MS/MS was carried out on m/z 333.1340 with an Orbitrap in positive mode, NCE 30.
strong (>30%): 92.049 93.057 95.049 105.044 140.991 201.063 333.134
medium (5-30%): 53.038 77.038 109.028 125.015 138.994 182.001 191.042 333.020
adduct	[M+H]+
candidate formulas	C11H26ClFN4S2 (-1.3 ppm), C19H16N4O2 (-1.8 ppm), C10H18FN8O2P (-2.1 ppm), C13H21ClF4N2O (-3.4 ppm); 34 CHNOPSFCl formulas within 5 ppm
formula	C19H16N4O2
